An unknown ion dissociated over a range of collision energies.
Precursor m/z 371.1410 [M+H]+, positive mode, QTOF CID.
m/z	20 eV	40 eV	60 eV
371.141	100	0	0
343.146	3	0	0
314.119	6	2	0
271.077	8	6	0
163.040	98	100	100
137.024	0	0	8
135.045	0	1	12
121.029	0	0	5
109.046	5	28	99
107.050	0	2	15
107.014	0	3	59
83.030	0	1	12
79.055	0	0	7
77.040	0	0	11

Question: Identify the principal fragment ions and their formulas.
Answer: 109.046 C7H6F+
Question: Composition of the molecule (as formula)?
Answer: C20H19FN2O4
Question: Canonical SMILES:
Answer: C1C(=O)N(Cc2cccc(F)c2)CCN1C(=O)c1cccc2c1OCCO2
Question: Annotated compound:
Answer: 4-(2,3-dihydro-1,4-benzodioxine-5-carbonyl)-1-[(3-fluorophenyl)methyl]piperazin-2-one
